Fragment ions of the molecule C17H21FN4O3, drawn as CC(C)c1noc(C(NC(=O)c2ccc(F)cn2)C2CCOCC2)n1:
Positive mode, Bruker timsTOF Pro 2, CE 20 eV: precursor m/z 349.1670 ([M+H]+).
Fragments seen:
(97.065, 22) [C6H9O+]
(124.020, 4) [C6H3FNO+]
(141.046, 11) [C6H6FN2O+]
(179.118, 5)
(207.093, 17) [C11H12FN2O+]
(209.129, 8) [C11H17N2O2+]
(219.093, 7) [C12H12FN2O+]
(237.104, 100) [C12H14FN2O2+]
(263.093, 2)
(331.156, 2) [C17H20FN4O2+]
(349.168, 77) [C17H22FN4O3+]
Collision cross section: 183.2
